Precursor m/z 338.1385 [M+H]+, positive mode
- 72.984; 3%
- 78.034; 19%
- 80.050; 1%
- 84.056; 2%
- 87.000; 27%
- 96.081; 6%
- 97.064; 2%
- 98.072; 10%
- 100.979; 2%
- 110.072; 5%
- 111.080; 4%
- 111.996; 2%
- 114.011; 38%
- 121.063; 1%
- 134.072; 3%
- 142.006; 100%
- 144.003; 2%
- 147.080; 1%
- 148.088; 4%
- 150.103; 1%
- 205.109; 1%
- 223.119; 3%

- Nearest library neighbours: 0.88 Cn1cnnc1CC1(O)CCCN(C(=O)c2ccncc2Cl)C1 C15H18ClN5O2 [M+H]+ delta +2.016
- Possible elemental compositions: C15H20ClN5O2 (+2.0 ppm), C8H22F3N7S2 (-5.3 ppm), C12H24ClN5O2S (-8.0 ppm); 57 CHNOPSFCl formulas within 10 ppm
- Formula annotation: C15H20ClN5O2
- Key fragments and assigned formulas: 142.006 C6H5ClNO+, 114.011 C5H5ClN+, 78.034 C5H4N+
- Connectivity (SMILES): Cn1cc(Cl)cc1C(=O)N1CCCC(O)(Cc2nncn2C)C1
- Which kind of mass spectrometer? Bruker timsTOF Pro 2
- Energy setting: 60 eV
- Collision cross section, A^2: 178.2
